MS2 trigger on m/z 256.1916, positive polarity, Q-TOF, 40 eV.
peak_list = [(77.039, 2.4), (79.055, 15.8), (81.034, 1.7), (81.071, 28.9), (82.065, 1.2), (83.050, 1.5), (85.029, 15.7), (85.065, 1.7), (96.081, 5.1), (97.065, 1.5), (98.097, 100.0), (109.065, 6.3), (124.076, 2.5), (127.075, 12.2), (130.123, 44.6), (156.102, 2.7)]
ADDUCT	[M+H]+
CANDIDATE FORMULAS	C14H25NO3 (+3.4 ppm), C12H22FN5 (-6.3 ppm), C7H22FN7O2 (+9.5 ppm)
FORMULA	C14H25NO3
SMILES	COCC1CCN(C(=O)CCC2CCCO2)CC1
